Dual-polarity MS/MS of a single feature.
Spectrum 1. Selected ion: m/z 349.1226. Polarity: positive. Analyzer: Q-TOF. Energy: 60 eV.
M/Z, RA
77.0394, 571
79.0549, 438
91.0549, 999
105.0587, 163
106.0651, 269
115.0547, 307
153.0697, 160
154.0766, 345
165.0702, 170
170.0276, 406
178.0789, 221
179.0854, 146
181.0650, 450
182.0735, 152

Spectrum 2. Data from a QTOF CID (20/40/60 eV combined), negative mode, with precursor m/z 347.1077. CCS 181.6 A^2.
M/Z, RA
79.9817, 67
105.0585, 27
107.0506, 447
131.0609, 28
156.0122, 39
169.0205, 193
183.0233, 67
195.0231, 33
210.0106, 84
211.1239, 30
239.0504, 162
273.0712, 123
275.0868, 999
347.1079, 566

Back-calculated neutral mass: 348.1153 from 349.1226 as [M+H]+, 348.1150 from 347.1077 as [M-H]-.
- Identify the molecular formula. C17H20N2O4S
- Annotated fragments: from the [M-H]- precursor, 275.0868 C14H15N2O2S-; 273.0712 C14H13N2O2S-; 239.0504 C10H11N2O3S-; 169.0205 C7H7NO2S-; 107.0506 C7H7O-
- Can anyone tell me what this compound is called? 2-(3-methylphenoxy)-N-[(3-sulfamoylphenyl)methyl]propanamide
- SMILES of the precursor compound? Cc1cccc(OC(C)C(=O)NCc2cccc(S(N)(=O)=O)c2)c1
